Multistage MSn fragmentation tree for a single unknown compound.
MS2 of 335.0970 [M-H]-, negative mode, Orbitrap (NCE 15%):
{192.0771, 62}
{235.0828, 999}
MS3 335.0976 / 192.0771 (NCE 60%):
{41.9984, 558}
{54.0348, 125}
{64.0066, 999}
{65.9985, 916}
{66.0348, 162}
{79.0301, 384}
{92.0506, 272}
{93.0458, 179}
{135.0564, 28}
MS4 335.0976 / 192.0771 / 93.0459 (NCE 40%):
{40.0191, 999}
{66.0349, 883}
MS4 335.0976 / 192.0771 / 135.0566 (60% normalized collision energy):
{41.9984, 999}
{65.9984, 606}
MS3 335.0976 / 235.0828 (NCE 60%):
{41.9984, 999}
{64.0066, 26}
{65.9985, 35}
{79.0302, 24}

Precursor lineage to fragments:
C12H14F3N4O4-, minus C3H4F3NO2 gives C9H10N3O2-, minus C4H5NO2 gives C5H5N2-
C12H14F3N4O4-, minus C3H4F3NO2 gives C9H10N3O2-, minus C2H3NO gives C7H7N2O-
C12H14F3N4O4-, minus C2H3F3O gives C10H11N4O3-
{"formula": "C12H15F3N4O4", "smiles": "Cn1c(=O)cc(N2CCC(NC(=O)OCC(F)(F)F)C2)[nH]c1=O"}
